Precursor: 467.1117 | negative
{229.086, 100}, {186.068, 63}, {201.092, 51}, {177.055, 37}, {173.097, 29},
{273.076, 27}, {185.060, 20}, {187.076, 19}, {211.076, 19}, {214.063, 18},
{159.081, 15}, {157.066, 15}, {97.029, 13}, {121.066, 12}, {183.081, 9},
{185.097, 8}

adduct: [M+Cl]-
neutral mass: 432.1420
formula: C22H24O9
precursor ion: C22H24ClO9-
fragments: 229.086 C14H13O3-, 201.092 C13H13O2-, 186.068 C12H10O2-, 177.055 C10H9O3-, 173.097 C12H13O-
class: Terpene lactones
np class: Terpenoids > Sesquiterpenoids > Guaiane sesquiterpenoids
groups: ester; lactone; ketone; alcohol; epoxide
smiles: C=C1C(=O)OC2C1C(OC(=O)C(=CC)COC(C)=O)C(O)C(C)=C1C(=O)C3OC3(C)C12
reported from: Lasiolaena santosii
instrument: Orbitrap ID-X, MSn scans merged into one pseudo-MS2
collision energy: merged NCE 15/20/40/60
